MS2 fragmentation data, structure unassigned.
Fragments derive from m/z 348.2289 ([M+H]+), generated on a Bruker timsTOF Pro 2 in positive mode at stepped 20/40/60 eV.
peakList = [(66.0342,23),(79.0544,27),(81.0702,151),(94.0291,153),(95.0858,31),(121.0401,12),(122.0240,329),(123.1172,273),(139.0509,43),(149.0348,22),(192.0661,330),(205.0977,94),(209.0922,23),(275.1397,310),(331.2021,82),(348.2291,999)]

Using [M+H]+, the arithmetic 348.2289 - 1.0073 gives 347.2216 Da for M.
There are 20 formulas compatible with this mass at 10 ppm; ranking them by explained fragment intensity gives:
C19H29N3O3 +2.1 ppm, 100%
C12H29N9OS +0.1 ppm, 77%
C14H30ClN7O +4.6 ppm, 74%
C17H31F2N3S +2.7 ppm, 66%
Scoring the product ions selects C19H29N3O3 (mass error +2.1 ppm, RDBE 7).
Peak-by-peak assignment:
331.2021 C19H27N2O3+, loss of ammonia (H3N)
275.1397 C15H19N2O3+, loss of C4H11N
205.0977 C11H13N2O2+, loss of C8H17NO
192.0661 C10H10NO3+, loss of C9H20N2
139.0509 C6H7N2O2+, loss of C13H23NO
123.1172 C9H15+, loss of C10H15N3O3
122.0240 C6H4NO2+, loss of C13H26N2O
94.0291 C5H4NO+, loss of C14H26N2O2
81.0702 C6H9+, loss of C13H21N3O3
For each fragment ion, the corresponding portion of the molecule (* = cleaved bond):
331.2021 *C(C)(C)CC(CC(*)(C)C)NC(=O)c1ccnc(OC2CCOC2)c1
192.0661 *C(=O)c1ccnc(OC2CCOC2)c1
139.0509 *NC(=O)c1ccnc(O*)c1
122.0240 *Oc1cc(C(*)=O)ccn1
Formula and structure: C19H29N3O3; CC1(C)CC(NC(=O)c2ccnc(OC3CCOC3)c2)CC(C)(C)N1
